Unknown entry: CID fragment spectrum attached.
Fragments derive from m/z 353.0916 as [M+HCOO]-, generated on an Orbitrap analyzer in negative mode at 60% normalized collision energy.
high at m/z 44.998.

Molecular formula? C15H17ClN2O3. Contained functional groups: amide; methoxy; benzene ring; aryl chloride. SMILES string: COCCCNC(=O)Cc1cc(-c2ccc(Cl)cc2)on1.
